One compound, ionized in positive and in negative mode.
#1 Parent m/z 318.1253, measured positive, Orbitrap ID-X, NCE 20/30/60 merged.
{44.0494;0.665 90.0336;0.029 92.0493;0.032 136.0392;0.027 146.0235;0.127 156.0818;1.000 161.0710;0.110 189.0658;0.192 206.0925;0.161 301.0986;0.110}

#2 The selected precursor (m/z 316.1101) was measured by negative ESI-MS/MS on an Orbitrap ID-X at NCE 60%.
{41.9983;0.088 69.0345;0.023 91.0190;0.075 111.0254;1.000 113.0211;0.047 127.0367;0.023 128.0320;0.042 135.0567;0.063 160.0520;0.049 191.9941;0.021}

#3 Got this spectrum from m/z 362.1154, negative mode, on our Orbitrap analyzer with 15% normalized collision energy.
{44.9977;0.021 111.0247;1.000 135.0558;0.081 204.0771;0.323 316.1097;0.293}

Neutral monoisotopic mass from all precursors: 317.1180 from 318.1253 as [M+H]+; 317.1174 from 316.1101 as [M-H]-; 317.1172 from 362.1154 as [M+HCOO]-.
{"formula": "C16H16FN3O3", "fragments": "from the [M+H]+ precursor, 206.0925 C10H12N3O2+, 189.0658 C10H9N2O2+, 156.0818 C8H11FNO+, 146.0235 C8H4NO2+, 44.0494 C2H6N+", "smiles": "NC(=O)c1cccc(NC(=O)NCCOc2ccc(F)cc2)c1"}
